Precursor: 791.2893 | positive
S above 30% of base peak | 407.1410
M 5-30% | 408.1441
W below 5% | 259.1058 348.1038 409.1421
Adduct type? [2M+Na]+. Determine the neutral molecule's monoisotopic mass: 384.1508. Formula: C21H24N2O3S. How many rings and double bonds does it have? 11. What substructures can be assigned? amide; methoxy; thioether; benzene ring. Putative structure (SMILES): COc1ccc(C(CC(=O)NC2CCSc3ccccc32)NC(C)=O)cc1. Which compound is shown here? N-(3,4-dihydro-2H-1-benzothiopyran-4-yl)-3-acetamido-3-(4-methoxyphenyl)propanamide. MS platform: Bruker timsTOF Pro 2. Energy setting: 60 eV. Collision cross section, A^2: 281.7.
